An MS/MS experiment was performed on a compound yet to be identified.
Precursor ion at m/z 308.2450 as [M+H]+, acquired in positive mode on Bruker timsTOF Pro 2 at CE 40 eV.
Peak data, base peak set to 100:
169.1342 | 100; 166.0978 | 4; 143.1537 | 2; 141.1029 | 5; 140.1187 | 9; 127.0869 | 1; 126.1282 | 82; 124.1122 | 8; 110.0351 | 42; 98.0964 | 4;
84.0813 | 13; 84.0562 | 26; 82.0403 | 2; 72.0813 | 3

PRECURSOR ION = C16H30N5O+
FRAGMENTS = 169.1342 C9H17N2O+, 126.1282 C8H16N+, 110.0351 C4H4N3O+
FORMULA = C16H29N5O
GROUPS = tertiary amine; urea; piperidine; pyrazole
SMILES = CCCN1CCC(NC(=O)Nc2ccnn2C(C)CC)CC1
NAME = 3-[1-(butan-2-yl)-1H-pyrazol-5-yl]-1-(1-propylpiperidin-4-yl)urea
